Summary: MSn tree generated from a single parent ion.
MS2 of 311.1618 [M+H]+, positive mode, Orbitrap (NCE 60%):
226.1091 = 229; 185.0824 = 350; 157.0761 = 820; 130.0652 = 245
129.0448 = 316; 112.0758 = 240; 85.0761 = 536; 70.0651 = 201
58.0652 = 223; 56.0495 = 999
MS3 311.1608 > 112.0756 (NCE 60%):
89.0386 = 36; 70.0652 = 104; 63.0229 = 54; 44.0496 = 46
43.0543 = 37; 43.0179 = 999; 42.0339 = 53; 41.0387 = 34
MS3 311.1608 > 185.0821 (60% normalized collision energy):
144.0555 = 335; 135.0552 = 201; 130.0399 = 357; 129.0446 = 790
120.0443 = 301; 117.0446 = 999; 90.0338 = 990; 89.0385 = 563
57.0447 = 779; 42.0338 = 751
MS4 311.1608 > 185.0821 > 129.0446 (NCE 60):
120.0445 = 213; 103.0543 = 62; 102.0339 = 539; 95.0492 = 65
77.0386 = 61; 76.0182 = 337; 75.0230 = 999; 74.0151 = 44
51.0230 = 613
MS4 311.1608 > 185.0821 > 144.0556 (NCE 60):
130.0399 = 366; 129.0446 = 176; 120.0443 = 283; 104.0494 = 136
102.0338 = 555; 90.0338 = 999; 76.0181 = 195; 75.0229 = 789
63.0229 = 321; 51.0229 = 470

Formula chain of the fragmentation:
C16H19N6O+ -(C10H9N5)-> C6H10NO+
C16H19N6O+ -(C6H10N2O)-> C10H9N4+ -(C2H4N2)-> C8H5N2+
C16H19N6O+ -(C6H10N2O)-> C10H9N4+ -(C2H3N)-> C8H6N3+
- Which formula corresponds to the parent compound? C16H18N6O
- Structure, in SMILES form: CC(=O)N1CCN(c2nn3c(C)nnc3c3ccccc23)CC1
